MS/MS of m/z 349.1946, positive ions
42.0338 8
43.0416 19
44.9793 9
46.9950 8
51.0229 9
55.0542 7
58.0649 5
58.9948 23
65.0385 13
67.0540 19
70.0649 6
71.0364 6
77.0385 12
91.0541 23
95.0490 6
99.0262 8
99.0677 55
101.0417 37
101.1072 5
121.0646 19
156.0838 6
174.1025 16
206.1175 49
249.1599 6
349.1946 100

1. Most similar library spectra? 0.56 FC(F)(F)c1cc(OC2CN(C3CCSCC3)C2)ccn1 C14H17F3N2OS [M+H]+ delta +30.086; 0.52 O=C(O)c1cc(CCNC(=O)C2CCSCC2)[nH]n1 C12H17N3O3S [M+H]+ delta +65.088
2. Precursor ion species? [M+H]+
3. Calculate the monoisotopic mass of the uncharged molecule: 348.1871
4. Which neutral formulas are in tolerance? C19H28N2O2S (+0.5 ppm), C9H26F2N8O2S (+1.6 ppm), C17H30FO4P (+2.2 ppm), C16H26F2N2O4 (+3.6 ppm), C16H26F6O (-4.2 ppm); 21 CHNOPSFCl formulas within 5 ppm
5. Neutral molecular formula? C19H28N2O2S
6. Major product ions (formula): 206.1175 C12H16NO2+, 101.0417 C5H9S+, 99.0677 C5H9NO+
7. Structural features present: amide, tertiary amine, thioether, benzene ring
8. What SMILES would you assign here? Cc1ccccc1OCC(=O)N1CCCN(C2CCSCC2)CC1
9. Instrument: Orbitrap ID-X, MSn scans merged into one pseudo-MS2
10. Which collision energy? NCE 20/40/45/60 merged
